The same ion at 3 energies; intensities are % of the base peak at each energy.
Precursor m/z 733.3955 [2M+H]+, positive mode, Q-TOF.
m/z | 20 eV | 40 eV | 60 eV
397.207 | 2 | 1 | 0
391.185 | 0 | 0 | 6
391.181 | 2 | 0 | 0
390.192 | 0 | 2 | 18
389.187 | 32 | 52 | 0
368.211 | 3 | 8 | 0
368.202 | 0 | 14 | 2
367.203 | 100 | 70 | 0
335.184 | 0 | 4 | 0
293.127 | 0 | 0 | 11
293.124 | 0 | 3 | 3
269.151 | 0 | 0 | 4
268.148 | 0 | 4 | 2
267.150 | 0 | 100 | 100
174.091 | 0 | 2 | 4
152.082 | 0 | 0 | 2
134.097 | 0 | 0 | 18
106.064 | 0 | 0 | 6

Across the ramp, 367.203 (C22H27N2O3+) is the base peak at the low end and 267.150 (C17H19N2O+) at the high end.
Q: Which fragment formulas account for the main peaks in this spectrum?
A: 367.203 C22H27N2O3+, 293.127 C18H17N2O2+, 267.150 C17H19N2O+, 134.097 C9H12N+
Q: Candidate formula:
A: C22H26N2O3
Q: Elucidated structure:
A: COC(C)CC(=O)Nc1ccc(CC(=O)N2CCCc3ccccc32)cc1
Q: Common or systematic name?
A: 3-methoxy-N-{4-[2-oxo-2-(1,2,3,4-tetrahydroquinolin-1-yl)ethyl]phenyl}butanamide
